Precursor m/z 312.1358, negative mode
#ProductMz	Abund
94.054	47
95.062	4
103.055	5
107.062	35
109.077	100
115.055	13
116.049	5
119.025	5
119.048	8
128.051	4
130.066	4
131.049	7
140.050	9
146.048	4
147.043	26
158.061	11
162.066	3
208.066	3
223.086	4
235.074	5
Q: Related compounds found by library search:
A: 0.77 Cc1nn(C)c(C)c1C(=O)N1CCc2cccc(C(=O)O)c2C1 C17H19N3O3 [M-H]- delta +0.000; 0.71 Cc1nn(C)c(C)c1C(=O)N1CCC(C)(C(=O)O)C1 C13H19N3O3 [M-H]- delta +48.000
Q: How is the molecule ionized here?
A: [M-H]-
Q: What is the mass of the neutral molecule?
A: 313.1426
Q: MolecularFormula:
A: C17H19N3O3
Q: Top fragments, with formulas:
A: 147.043 C9H7O2-; 115.055 C9H7-; 109.077 C6H9N2-; 107.062 C6H7N2-; 94.054 C5H6N2-
Q: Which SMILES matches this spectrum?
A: Cc1nn(C)c(C)c1C(=O)N1Cc2ccccc2CC1C(=O)O
Q: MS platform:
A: Bruker timsTOF Pro 2
Q: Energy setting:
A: 60 eV
Q: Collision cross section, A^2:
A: 178.5
